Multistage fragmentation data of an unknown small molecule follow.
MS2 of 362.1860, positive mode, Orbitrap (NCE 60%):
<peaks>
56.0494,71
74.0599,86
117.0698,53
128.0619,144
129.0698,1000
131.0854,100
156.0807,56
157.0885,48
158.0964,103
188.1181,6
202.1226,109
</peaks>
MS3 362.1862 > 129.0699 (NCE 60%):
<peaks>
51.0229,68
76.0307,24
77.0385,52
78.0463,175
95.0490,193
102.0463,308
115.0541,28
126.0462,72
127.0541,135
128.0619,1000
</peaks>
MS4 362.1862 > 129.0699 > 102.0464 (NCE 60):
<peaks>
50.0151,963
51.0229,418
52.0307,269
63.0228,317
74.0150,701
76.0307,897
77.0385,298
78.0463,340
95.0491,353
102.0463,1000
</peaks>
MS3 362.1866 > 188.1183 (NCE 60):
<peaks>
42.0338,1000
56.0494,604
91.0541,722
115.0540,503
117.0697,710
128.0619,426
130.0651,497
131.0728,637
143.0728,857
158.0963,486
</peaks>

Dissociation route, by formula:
C22H24N3O2+ -(C12H15N3O2)-> C10H9+ -(C2H3)-> C8H6+
C22H24N3O2+ -(C11H10O2)-> C11H14N3+
adduct: [M+H]+
formula: C22H23N3O2
smiles: Cc1ccccc1-c1noc(CN2CCOC3(CCc4ccccc43)C2)n1
name: 4'-{[3-(2-methylphenyl)-1,2,4-oxadiazol-5-yl]methyl}-2,3-dihydrospiro[indene-1,2'-morpholine]
